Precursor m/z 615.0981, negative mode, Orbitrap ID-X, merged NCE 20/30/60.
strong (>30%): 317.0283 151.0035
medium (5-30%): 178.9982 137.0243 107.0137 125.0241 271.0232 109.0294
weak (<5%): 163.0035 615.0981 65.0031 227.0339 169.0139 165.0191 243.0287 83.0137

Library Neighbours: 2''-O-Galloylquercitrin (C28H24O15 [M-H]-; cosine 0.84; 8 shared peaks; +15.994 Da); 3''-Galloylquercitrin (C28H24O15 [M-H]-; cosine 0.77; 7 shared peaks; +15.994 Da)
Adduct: [M-H]-
Formula: C28H24O16
Fragments: 317.0283 C15H9O8-, 178.9982 C8H3O5-, 151.0035 C7H3O4-
Diagnostic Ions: 169.0139 = gallate, 151.0035 = flavonoid A-ring RDA ion (1,3A-)
Smiles: C1(C)OC(Oc2c(-c3cc(O)c(O)c(O)c3)oc3cc(O)cc(O)c3c2=O)C(OC(=O)c2cc(O)c(O)c(O)c2)C(O)C1O
Name: Gallomyricitrin
Reported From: Phedimus selskianus, Morella rubra
